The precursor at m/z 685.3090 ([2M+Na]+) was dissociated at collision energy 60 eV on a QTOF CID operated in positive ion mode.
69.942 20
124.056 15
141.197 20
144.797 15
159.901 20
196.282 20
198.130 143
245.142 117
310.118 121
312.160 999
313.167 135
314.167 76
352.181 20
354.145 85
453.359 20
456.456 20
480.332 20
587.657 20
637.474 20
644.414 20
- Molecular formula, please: C16H23F2NO4
- Resolved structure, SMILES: CC(F)(F)C1(C(=O)N2CCC(C3CCC(C(=O)O)O3)CC2)CC1
